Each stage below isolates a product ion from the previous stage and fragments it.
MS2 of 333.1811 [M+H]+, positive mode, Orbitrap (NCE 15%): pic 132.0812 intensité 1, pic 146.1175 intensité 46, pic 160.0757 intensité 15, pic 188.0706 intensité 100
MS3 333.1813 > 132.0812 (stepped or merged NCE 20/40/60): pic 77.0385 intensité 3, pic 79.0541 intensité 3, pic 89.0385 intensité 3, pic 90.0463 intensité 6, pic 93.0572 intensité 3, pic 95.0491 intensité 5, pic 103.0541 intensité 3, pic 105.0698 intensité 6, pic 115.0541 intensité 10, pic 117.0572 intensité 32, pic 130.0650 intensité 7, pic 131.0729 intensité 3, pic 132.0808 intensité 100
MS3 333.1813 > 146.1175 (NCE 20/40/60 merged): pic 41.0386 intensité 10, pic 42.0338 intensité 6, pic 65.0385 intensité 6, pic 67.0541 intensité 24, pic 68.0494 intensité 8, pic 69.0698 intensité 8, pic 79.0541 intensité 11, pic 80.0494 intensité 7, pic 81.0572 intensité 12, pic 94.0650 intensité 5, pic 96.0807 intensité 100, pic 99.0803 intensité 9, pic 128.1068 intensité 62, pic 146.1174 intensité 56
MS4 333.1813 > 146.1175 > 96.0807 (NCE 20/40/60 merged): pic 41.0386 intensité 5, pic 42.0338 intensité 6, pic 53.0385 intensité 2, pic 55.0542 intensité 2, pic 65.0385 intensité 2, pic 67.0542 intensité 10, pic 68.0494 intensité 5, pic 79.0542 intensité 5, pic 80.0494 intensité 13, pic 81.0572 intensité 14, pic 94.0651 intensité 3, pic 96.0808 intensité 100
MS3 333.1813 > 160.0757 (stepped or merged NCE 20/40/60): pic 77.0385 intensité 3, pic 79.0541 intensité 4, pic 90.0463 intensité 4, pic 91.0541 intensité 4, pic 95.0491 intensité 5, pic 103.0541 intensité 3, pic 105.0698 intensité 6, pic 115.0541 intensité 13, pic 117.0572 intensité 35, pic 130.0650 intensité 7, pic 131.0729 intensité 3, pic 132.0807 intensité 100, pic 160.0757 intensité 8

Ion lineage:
C18H25N2O4+ -(C9H15NO4)-> C9H10N+
C18H25N2O4+ -(C11H9NO2)-> C7H16NO2+ -(CH6O2)-> C6H10N+
C18H25N2O4+ -(C8H15NO3)-> C10H10NO+
1. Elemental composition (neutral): C18H24N2O4
2. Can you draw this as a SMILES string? COCC1(O)CCN(C(=O)CN2C(=O)CCc3ccccc32)CC1
3. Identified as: 1-{2-[4-hydroxy-4-(methoxymethyl)piperidin-1-yl]-2-oxoethyl}-1,2,3,4-tetrahydroquinolin-2-one
